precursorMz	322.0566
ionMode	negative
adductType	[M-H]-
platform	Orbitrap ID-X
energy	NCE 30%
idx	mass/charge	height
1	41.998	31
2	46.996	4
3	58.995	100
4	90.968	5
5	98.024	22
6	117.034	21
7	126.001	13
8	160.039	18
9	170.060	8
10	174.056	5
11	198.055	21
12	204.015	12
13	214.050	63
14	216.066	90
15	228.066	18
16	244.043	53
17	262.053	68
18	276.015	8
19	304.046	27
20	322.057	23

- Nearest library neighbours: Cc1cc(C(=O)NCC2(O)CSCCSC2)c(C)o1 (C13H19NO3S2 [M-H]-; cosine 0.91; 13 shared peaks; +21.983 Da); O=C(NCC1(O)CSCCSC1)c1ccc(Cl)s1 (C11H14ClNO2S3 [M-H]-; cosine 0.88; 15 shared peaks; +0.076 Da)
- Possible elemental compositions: C16H10FN5S (-0.7 ppm), C15H17NO3S2 (-3.4 ppm), C11H19ClN3O2PS (+4.5 ppm), C11H13N7OS2 (+4.9 ppm); 37 CHNOPSFCl formulas within 5 ppm
- MolecularFormula: C15H17NO3S2
- Major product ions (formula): 262.053 C13H12NO3S-; 216.066 C12H10NO3-; 58.995 C2H3S-
- Calculate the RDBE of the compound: 8
- Give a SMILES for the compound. O=C(NCC1(O)CSCCSC1)c1cc2ccccc2o1
- What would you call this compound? N-[(6-Hydroxy-1,4-dithiepan-6-yl)methyl]-1-benzofuran-2-carboxamide
